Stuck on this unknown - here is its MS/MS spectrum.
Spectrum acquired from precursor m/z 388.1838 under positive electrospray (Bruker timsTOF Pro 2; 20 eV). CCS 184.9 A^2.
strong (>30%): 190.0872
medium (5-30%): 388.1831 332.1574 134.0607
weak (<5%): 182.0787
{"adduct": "[M+H]+", "fragments": "332.1574 C18H20F2N3O+; 190.0872 C11H12NO2+", "formula": "C21H23F2N3O2", "smiles": "Fc1cccc(F)c1N1CCC(NC(=O)c2ccccc2N(C)C(=O)CC)C1"}
